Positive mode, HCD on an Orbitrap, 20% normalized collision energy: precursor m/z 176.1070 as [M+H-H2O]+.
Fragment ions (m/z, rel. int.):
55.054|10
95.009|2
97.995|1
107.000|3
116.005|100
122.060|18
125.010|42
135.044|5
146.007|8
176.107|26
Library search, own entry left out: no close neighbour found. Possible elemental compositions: C11H15NO2 (0.0 ppm), C6H16ClN5 (+4.5 ppm). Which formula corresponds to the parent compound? C11H15NO2. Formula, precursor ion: C11H14NO+. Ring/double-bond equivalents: 5.
